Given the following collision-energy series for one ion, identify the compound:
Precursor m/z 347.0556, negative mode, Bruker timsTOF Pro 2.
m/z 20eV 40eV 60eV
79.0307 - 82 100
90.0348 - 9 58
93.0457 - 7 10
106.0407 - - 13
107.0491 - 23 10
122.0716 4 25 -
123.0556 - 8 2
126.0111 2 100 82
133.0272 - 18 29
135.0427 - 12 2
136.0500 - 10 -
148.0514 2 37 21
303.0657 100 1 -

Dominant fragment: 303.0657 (C14H12ClN4O2-) at low energy, 79.0307 (C4H3N2-) at high energy.
1. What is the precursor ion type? [M-H]-
2. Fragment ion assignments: 303.0657 C14H12ClN4O2-; 148.0514 C7H6N3O-; 136.0500 C6H6N3O-; 126.0111 C6H5ClN-; 122.0716 C6H8N3-; 106.0407 C5H4N3-; 93.0457 C5H5N2-; 90.0348 C6H4N-
3. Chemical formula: C15H13ClN4O4
4. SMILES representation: CN(CC(=O)Nc1ccccc1Cl)C(=O)c1cnc(C(=O)O)cn1
5. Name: 5-({[(2-chlorophenyl)carbamoyl]methyl}(methyl)carbamoyl)pyrazine-2-carboxylic acid
